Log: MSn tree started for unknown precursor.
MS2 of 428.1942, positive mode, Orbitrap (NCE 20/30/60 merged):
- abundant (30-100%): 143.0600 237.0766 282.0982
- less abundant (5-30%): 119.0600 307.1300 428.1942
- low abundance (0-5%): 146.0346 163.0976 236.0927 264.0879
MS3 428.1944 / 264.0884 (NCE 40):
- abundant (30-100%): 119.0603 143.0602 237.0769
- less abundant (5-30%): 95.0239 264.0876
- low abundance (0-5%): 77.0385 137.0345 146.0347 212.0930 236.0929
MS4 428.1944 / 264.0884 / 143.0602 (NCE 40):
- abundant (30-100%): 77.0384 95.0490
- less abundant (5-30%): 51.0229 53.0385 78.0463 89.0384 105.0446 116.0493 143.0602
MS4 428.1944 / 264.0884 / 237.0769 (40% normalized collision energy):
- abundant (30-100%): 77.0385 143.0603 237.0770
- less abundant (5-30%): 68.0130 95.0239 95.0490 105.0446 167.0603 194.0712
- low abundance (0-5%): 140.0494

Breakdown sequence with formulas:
C22H22N9O+, minus C8H12N4 gives C14H10N5O+, minus CHN gives C13H9N4O+
Adduct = [M+H]+
Formula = C22H21N9O
Smiles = O=C(c1cn(-c2cc(Nc3ccccc3)ncn2)cn1)N1CCN(c2ncccn2)CC1
Name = N-PHENYL-6-{4-[4-(PYRIMIDIN-2-YL)PIPERAZINE-1-CARBONYL]-1H-IMIDAZOL-1-YL}PYRIMIDIN-4-AMINE
